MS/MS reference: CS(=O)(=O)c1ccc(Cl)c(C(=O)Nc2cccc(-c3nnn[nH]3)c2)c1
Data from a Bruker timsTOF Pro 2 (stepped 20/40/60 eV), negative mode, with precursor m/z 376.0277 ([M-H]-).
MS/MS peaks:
# abundant
376.029 [C15H11ClN5O3S-]
# less abundant
320.017 / 256.054 / 241.030 / 220.077 / 205.054 / 178.006
# low abundance
333.011 / 240.022 / 188.979 [C7H6ClO2S-] / 158.035 / 78.987 [CH3O2S-]
